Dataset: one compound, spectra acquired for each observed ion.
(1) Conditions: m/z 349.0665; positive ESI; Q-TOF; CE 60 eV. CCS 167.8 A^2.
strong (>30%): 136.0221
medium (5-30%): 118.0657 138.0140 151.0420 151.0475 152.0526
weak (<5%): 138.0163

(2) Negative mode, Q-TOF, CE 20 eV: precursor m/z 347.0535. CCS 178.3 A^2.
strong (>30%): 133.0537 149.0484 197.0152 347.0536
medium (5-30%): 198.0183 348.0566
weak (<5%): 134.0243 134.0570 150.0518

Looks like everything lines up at 348.0592 from 349.0665 as [M+H]+, 348.0608 from 347.0535 as [M-H]- neutral.
Which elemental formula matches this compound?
C16H16N2O3S2
Can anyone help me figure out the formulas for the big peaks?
from the [M-H]- precursor, 197.0152 C8H7NO3S-, 133.0537 C8H7NO-
Record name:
N-[4-(3,4-dihydro-2H-1,4-benzothiazine-4-sulfonyl)phenyl]acetamide
Structure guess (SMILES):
CC(=O)Nc1ccc(S(=O)(=O)N2CCSc3ccccc32)cc1
